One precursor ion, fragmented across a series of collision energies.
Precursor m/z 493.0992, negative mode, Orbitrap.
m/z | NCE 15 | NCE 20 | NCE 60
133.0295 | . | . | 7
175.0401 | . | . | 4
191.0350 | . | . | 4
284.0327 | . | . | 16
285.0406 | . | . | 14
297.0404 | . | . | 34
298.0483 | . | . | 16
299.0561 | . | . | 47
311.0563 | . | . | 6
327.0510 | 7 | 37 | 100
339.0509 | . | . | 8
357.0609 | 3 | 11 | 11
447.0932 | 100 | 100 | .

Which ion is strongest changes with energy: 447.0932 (C21H19O11-) at the low end, 327.0510 (C17H11O7-) at the high end.
{"adduct": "[M+HCOO]-", "fragments": "447.0932 C21H19O11-; 357.0609 C18H13O8-; 327.0510 C17H11O7-; 299.0561 C16H11O6-; 298.0483 C16H10O6-; 297.0404 C16H9O6-; 285.0406 C15H9O6-; 284.0327 C15H8O6-", "formula": "C21H20O11", "class": "Flavonoid glycosides", "smiles": "O=c1cc(-c2ccc(O)c(O)c2)oc2c(C3OC(CO)C(O)C(O)C3O)c(O)cc(O)c12", "name": "Orientin"}
